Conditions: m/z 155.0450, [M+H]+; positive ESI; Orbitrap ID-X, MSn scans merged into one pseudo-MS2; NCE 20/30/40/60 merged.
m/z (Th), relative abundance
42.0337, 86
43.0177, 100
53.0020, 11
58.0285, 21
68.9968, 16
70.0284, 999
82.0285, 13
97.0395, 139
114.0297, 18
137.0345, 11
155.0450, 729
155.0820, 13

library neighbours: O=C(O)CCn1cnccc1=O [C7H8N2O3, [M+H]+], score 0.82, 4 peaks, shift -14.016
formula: C6H6N2O3
precursor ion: C6H7N2O3+
rdbe: 5
smiles: c1cncn(CC(=O)O)c1=O
